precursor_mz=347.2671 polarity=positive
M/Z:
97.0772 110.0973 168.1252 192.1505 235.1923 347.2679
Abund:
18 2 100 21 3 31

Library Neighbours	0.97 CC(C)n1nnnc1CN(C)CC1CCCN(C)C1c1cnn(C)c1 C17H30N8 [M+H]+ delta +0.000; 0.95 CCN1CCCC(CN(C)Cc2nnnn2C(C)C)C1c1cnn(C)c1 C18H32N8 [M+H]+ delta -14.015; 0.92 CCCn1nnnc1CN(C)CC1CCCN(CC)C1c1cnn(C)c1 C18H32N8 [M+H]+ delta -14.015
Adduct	[M+H]+
Neutral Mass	346.2593
Candidate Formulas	C19H33F3N2 (+0.7 ppm), C17H30N8 (+1.4 ppm), C14H31FN8O (-1.9 ppm), C16H34N4O4 (+5.3 ppm), C14H34N8S (-8.3 ppm); 9 CHNOPSFCl formulas within 10 ppm
Formula	C17H30N8
Smiles	CCCn1nnnc1CN(C)CC1CCCN(C)C1c1cnn(C)c1
Instrument	Bruker timsTOF Pro 2
Collision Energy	20 eV
Ccs	185.8
